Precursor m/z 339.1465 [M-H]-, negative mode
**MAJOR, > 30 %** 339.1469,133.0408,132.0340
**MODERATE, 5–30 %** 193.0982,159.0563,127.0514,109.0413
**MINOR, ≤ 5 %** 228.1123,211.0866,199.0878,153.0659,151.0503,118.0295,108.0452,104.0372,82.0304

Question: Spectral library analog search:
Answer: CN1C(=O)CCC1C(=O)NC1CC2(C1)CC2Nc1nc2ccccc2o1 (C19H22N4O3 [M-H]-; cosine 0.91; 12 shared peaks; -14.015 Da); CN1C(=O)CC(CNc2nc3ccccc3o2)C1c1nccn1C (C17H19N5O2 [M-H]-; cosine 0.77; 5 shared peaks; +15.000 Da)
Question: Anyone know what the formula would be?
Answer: C18H20N4O3
Question: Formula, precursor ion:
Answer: C18H19N4O3-
Question: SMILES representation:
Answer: O=C1CCC(C(=O)NC2CC3(C2)CC3Nc2nc3ccccc3o2)N1
Question: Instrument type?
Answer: Bruker timsTOF Pro 2
Question: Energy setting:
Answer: stepped 20/40/60 eV
Question: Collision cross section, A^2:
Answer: 178.4
